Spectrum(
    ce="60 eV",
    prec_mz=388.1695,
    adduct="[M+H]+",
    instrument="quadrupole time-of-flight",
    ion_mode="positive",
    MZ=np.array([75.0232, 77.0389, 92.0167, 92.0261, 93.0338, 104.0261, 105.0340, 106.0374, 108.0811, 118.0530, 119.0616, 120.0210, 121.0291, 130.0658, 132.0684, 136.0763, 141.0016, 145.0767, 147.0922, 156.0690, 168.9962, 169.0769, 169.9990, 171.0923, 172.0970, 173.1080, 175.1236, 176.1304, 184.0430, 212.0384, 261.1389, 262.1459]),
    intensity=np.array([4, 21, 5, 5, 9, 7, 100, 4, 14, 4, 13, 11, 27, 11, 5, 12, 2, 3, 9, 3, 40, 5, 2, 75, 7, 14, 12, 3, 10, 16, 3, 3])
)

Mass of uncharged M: 387.1617. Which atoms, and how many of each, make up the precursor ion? C20H26N3O3S+. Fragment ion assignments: 212.0384 C9H10NO3S+, 171.0923 C11H11N2+, 168.9962 C7H5O3S+, 105.0340 C7H5O+, 77.0389 C6H5+. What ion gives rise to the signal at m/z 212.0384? C9H10NO3S+. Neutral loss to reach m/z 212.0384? C11H16N2. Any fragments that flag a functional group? 105.0340 = benzoyl; 77.0389 = phenyl. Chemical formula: C20H25N3O3S. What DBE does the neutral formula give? 10. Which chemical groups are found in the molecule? amide, aniline nitrogen, sulfonamide, benzene ring, piperidine. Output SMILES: O=S(=O)(c1cccc(C(=O)Nc2ccccc2N2CCCCC2)c1)N(C)C.
